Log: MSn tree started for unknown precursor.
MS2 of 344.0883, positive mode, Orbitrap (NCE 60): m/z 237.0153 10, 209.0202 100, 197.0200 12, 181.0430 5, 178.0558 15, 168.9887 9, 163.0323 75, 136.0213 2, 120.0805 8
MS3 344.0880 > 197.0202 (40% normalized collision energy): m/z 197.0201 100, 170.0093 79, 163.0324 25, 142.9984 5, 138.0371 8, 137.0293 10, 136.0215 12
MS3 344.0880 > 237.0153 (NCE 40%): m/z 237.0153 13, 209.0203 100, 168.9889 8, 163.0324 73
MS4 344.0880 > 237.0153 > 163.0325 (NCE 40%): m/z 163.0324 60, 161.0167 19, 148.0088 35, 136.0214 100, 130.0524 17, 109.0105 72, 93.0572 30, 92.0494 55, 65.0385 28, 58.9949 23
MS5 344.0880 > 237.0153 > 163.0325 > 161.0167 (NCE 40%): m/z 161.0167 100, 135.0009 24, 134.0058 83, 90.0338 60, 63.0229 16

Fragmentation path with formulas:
C17H18N3OS2+ -(C9H9NO)-> C8H9N2S2+
C17H18N3OS2+ -(C7H9N)-> C10H9N2OS2+ -(C2H2OS)-> C8H7N2S+ -(H2)-> C8H5N2S+
adduct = [M+H]+
formula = C17H17N3OS2
smiles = Cc1ccccc1NC(=O)CSc1ncnc2sc(C)c(C)c12
